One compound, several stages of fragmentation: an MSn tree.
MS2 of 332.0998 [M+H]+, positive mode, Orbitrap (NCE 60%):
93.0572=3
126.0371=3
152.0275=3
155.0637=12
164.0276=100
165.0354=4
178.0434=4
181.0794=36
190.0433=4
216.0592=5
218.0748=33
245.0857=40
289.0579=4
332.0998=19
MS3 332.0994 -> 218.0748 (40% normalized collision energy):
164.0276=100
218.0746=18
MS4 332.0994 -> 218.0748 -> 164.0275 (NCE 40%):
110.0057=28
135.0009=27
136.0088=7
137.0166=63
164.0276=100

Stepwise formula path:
C15H18N5S2+ -(C4H6N2S)-> C11H12N3S+ -(C4H6)-> C7H6N3S+
1. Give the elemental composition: C15H17N5S2
2. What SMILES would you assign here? CCc1nnc(C2CCN(c3ncnc4ccsc34)CC2)s1
